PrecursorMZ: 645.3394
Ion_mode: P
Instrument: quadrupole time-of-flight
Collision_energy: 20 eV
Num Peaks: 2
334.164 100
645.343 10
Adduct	[2M+Na]+
Neutral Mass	311.1746
Formula	C17H21N5O
